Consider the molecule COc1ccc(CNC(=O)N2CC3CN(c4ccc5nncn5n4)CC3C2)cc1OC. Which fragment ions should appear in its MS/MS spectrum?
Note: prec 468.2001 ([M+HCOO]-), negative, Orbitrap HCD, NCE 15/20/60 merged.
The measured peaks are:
- medium (5-30%): 119.036 422.195 [C21H24N7O3-] 468.201
- strong (30-100%): 44.998
